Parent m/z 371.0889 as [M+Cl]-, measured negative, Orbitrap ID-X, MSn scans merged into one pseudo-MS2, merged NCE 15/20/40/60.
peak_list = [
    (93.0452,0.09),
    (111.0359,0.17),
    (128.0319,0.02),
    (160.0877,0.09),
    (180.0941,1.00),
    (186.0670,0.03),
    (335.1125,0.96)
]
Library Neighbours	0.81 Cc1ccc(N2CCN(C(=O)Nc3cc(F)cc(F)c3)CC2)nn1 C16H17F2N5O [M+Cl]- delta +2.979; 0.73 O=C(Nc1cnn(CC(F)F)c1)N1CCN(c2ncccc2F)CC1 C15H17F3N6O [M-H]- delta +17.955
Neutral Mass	336.1198
Formula	C16H15F3N4O
Precursor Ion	C16H15ClF3N4O-
Smiles	C(=O)(Nc1cc(F)cc(F)c1)N1CCN(c2ncccc2F)CC1
